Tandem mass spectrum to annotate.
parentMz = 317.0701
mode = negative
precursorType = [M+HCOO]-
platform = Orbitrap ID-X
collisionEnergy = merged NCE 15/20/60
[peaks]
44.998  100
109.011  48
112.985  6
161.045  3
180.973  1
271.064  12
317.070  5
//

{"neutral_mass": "272.0718", "precursor_ion": "C13H17O7S-", "fragments": "271.064 C12H15O5S-, 109.011 C6H5S-", "neutral_losses": "CH2O2 (formic acid from the adduct) to 271.064", "formula": "C12H16O5S", "rdbe": "5", "class": "Thioethers", "groups": "alcohol, thioether, benzene ring", "name": "Phenyl beta-D-thiogalactopyranoside", "smiles": "OC1C(CO)OC(Sc2ccccc2)C(O)C1O"}
